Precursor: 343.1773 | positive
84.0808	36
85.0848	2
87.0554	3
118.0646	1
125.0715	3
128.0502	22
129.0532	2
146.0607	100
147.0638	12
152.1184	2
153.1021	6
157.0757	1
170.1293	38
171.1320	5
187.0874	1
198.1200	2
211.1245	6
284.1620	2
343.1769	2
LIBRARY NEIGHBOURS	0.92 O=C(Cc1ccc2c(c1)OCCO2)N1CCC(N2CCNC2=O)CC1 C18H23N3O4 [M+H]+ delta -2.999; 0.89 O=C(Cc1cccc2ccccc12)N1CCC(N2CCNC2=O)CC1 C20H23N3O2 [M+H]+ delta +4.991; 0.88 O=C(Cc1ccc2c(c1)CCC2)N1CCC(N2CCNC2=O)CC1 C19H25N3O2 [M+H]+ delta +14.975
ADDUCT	[M+H]+
FORMULA	C18H22N4O3
SMILES	O=C1CC(C(=O)N2CCC(N3CCNC3=O)CC2)c2ccccc2N1
INSTRUMENT	Bruker timsTOF Pro 2
COLLISION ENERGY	40 eV
CCS	174.4
